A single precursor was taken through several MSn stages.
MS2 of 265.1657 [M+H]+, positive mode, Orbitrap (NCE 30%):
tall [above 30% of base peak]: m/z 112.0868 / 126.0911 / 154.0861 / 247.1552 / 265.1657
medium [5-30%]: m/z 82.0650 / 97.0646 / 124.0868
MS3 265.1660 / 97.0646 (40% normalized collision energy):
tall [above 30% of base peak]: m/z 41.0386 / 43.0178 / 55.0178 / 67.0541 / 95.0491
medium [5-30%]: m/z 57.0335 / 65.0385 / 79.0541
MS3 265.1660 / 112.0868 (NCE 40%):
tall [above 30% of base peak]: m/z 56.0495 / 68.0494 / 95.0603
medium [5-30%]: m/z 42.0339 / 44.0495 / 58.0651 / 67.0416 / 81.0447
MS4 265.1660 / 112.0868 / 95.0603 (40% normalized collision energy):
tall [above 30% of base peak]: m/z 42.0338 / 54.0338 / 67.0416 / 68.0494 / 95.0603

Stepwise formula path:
C13H21N4O2+, minus C7H12N4O gives C6H9O+
C13H21N4O2+, minus C8H11NO2 gives C5H10N3+, minus H3N gives C5H7N2+
Formula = C13H20N4O2
Smiles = Cc1c(NC(=O)C23CNCC2CCOC3)cnn1C
